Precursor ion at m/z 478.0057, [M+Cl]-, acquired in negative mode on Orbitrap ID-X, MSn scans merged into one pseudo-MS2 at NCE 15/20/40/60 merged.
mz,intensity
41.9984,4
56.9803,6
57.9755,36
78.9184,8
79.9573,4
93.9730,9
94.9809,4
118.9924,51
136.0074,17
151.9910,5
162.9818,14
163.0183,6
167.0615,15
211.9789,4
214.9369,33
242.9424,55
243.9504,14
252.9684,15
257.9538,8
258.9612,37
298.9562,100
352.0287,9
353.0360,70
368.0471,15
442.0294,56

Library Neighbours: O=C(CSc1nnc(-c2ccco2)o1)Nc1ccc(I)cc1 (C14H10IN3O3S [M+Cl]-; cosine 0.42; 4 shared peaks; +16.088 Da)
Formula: C20H15Cl2N5OS
Neutral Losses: ClH (hydrogen chloride) to 442.0294
Smiles: Nn1c(SCC(=O)Nc2ccc3ccccc3c2)nnc1-c1ccc(Cl)c(Cl)c1
